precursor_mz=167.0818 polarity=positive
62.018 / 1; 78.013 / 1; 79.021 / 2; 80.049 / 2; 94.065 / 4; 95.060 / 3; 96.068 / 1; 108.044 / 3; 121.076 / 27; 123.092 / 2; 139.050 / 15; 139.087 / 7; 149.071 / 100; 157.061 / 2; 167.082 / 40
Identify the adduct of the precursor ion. [M+H]+
What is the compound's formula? C8H10N2O2
Losses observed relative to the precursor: H2O (water) to 149.071, CO (carbon monoxide) to 139.087, C2H4 (ethylene) to 139.050, CH2O2 (formic acid (or H2O + CO)) to 121.076
Index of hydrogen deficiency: 5
Identify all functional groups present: carboxylic acid; pyrazole
Compound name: 3-cyclopropyl-1-methyl-1H-pyrazole-4-carboxylic acid
Structure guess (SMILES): C1(c2nn(C)cc2C(=O)O)CC1
Instrument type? Orbitrap ID-X
Collision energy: 20% (normalized)
